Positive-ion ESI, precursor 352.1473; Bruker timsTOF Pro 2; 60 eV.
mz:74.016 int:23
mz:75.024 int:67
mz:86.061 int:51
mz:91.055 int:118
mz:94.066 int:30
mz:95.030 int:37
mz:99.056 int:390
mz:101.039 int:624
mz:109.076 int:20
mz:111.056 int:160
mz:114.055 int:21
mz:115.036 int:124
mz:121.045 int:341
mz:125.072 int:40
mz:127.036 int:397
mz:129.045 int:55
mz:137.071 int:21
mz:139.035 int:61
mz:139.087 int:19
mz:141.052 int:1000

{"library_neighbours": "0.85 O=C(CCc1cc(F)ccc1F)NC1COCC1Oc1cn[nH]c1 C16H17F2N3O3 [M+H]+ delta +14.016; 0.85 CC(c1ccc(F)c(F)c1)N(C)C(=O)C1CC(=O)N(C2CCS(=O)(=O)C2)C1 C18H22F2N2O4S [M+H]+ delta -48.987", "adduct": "[M+H]+", "formula": "C17H19F2N3O3", "name": "3-(2,3-difluorophenyl)-N-[(3S,4S)-4-[(1-methyl-1H-pyrazol-4-yl)oxy]oxolan-3-yl]propanamide", "smiles": "Cn1cc(OC2COCC2NC(=O)CCc2cccc(F)c2F)cn1"}
